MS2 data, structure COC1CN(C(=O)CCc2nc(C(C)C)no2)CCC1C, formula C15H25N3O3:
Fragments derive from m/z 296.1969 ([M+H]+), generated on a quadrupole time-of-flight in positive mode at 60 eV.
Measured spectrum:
77.039 <54>
79.055 <101>
81.071 <110>
82.065 <92>
96.046 <73>
96.081 <78>
98.097 <1000>
100.041 <76>
